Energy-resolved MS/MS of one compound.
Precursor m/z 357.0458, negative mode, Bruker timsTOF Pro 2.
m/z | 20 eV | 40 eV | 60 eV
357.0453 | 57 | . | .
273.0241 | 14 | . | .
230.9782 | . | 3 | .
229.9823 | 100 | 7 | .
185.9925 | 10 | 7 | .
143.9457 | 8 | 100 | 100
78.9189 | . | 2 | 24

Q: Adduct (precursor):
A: [M-H]-
Q: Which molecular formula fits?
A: C14H19BrN2O4
Q: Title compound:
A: 2-{4-[4-bromo-1-(propan-2-yl)-1H-pyrrole-2-carbonyl]morpholin-2-yl}acetic acid
Q: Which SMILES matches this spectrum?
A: CC(C)n1cc(Br)cc1C(=O)N1CCOC(CC(=O)O)C1
